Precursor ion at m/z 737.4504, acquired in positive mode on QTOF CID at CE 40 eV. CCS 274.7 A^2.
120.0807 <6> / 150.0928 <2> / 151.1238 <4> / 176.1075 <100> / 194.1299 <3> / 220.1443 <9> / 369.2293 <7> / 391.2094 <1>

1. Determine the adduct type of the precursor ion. [2M+H]+
2. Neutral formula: C21H28N4O2
3. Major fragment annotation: 369.2293 C21H29N4O2+; 220.1443 C12H18N3O+; 176.1075 C11H14NO+
4. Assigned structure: C(C)C(=O)Nc1ccc(C(C)NC(=O)N2CCC(n3cccc3)CC2)cc1
